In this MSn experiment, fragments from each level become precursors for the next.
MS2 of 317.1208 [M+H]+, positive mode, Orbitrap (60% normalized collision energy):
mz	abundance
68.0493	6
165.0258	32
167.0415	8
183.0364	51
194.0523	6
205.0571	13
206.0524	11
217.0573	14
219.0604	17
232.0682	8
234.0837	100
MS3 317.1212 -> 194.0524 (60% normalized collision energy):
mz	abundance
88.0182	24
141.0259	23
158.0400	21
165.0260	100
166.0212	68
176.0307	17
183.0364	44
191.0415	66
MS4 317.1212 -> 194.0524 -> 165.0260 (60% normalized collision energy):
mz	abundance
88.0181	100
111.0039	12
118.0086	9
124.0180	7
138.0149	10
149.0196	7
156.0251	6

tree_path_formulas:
C16H15F2N4O+ -(C7H9NO)-> C9H6F2N3+ -(CH3N)-> C8H3F2N2+
Suggest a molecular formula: C16H14F2N4O. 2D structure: Cc1cc(C2CCCN2c2cnc3cc(F)c(F)cc3n2)no1.
